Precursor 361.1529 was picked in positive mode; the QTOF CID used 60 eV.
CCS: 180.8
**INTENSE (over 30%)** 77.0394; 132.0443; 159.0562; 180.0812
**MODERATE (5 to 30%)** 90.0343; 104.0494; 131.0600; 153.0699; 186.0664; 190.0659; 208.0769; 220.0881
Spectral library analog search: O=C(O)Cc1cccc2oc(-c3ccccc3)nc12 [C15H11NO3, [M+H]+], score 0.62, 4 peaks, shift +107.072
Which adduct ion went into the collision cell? [M+H]+
State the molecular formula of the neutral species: C18H16N8O
Connectivity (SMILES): Cc1nnnn1-c1cccc(NC(=O)c2ccccc2Cn2cncn2)c1
